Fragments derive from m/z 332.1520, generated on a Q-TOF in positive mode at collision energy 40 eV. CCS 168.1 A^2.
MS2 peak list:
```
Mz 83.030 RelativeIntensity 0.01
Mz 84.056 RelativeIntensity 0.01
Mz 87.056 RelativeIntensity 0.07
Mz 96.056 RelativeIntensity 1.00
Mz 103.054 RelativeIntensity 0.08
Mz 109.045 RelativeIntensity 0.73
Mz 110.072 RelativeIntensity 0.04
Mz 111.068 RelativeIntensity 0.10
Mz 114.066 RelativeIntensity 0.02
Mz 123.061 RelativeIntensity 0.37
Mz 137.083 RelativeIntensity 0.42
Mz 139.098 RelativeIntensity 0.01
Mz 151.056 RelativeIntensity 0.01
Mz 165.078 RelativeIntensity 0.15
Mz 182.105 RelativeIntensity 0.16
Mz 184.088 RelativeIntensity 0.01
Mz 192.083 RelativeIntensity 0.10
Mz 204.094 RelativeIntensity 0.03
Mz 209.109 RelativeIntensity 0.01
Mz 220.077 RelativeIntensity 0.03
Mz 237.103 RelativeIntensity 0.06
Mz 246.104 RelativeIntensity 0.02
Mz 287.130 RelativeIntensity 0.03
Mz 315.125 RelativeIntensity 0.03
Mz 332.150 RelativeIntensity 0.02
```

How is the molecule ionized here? [M+H]+. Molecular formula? C16H18FN5O2. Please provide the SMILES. Cc1nnc2n1CC(C(N)=O)N(C(=O)CCc1ccc(F)cc1)C2. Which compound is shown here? 7-[3-(4-fluorophenyl)propanoyl]-3-methyl-5H,6H,7H,8H-[1,2,4]triazolo[4,3-a]pyrazine-6-carboxamide.
